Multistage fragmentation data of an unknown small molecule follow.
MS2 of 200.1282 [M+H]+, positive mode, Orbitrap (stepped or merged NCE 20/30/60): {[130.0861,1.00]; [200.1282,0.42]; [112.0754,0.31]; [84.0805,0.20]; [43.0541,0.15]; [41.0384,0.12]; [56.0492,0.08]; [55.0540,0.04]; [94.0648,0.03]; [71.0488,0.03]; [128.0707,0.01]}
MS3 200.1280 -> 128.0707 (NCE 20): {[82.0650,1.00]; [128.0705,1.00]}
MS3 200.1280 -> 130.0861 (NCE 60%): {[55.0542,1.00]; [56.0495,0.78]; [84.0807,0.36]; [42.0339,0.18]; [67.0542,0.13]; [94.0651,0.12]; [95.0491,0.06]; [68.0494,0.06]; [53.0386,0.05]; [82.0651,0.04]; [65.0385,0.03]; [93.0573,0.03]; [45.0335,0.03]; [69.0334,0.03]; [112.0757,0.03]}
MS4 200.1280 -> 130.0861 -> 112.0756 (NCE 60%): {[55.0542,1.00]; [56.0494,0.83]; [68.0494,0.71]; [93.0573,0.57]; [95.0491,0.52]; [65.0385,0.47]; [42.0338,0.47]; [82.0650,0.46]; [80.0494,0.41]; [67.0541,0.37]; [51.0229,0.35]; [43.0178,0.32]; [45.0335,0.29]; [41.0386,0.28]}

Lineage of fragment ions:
C10H18NO3+ -(C4H8O)-> C6H10NO2+
C10H18NO3+ -(C4H6O)-> C6H12NO2+ -(H2O)-> C6H10NO+
- Elemental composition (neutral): C10H17NO3
- SMILES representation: CC(C)C(=O)N1CCC(C(=O)O)CC1
